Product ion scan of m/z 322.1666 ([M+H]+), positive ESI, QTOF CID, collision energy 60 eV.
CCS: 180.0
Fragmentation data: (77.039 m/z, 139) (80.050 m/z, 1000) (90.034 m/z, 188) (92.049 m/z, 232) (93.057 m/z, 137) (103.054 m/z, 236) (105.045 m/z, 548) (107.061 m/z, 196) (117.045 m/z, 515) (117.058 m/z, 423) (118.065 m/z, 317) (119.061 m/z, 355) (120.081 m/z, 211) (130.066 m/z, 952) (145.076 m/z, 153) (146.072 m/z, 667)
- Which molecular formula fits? C18H19N5O
- What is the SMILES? N1(C)C(=O)CC(CNc2nccc(C)c2C#N)C1c1ccncc1
